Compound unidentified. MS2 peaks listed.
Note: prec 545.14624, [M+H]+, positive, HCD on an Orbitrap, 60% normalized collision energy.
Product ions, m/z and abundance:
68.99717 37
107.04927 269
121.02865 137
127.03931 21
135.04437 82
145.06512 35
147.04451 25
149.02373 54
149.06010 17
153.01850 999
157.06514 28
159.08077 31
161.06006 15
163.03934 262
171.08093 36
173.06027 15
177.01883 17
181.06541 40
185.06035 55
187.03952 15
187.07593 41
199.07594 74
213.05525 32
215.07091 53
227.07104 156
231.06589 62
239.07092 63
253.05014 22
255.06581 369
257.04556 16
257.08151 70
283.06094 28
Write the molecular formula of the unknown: C30H24O10. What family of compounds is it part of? Flavonoids / Biflavonoids and polyflavonoids. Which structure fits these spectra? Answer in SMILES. O=C1c2c(O)cc(O)cc2OC(c2ccc(O)cc2)C1c1c(O)cc(O)c2c1OC(c1ccc(O)cc1)C(O)C2.
